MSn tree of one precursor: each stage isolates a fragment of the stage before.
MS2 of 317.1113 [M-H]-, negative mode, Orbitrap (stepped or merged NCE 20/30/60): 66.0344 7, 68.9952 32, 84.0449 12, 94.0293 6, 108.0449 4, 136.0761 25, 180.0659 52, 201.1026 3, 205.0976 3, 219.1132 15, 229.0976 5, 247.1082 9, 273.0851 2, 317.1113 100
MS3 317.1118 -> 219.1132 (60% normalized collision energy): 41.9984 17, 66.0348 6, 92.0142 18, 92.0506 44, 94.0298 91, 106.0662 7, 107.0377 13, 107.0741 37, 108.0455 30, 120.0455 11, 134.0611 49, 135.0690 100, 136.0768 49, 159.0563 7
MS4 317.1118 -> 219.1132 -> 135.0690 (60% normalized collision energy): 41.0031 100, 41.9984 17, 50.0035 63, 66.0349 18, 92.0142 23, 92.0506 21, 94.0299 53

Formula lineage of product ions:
C14H16F3N2O3- -(C2HF3O)-> C12H15N2O2- -(C4H6NO)-> C8H9NO-
Q: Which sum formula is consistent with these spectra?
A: C14H17F3N2O3
Q: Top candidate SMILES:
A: CC(C)c1ccc(C(=O)N2CCOC(C(F)(F)F)C2)c(=O)[nH]1
